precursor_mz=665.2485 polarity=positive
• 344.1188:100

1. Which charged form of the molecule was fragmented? [2M+Na]+
2. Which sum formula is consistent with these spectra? C16H17F2N3O2
3. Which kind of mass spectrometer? Bruker timsTOF Pro 2
4. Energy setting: 20 eV
5. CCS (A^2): 236.7
